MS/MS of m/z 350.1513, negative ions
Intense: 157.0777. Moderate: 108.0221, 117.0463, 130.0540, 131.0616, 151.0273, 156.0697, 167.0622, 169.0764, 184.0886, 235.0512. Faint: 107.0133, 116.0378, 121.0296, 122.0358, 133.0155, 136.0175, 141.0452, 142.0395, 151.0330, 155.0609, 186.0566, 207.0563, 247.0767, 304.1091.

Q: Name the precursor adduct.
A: [M-H]-
Q: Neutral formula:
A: C20H21N3O3
Q: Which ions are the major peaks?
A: 157.0777 C10H9N2-, 156.0697 C10H8N2-, 130.0540 C8H6N2-
Q: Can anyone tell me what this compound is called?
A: 2-[1-(2,5-dimethoxybenzoyl)pyrrolidin-2-yl]-1H-1,3-benzodiazole
Q: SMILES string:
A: c1cccc2nc(C3CCCN3C(=O)c3cc(OC)ccc3OC)[nH]c12
Q: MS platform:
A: Bruker timsTOF Pro 2
Q: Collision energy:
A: 60 eV
Q: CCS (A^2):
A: 181.5
